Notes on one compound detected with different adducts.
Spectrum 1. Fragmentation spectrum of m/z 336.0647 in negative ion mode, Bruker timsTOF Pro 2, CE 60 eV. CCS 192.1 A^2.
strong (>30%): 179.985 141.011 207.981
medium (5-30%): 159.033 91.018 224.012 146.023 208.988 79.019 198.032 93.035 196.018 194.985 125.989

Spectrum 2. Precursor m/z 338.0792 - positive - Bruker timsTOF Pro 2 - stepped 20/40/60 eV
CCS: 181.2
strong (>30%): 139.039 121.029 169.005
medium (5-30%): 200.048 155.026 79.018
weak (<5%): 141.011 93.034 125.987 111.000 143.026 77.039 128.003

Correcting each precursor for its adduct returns 337.0720 from 336.0647 as [M-H]-, 337.0719 from 338.0792 as [M+H]+.
Q: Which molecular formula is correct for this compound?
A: C16H16ClNO5
Q: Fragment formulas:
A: from the [M-H]- precursor, 179.985 C8H3ClNO2-; 159.033 C9H5NO2-; 141.011 C7H6ClO-; 91.018 C6H3O-; 79.019 C5H3O-
Q: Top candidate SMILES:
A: c1(CN(C)C(=O)c2ccc(Cl)c(OC)c2)cc(C(=O)O)c(C)o1
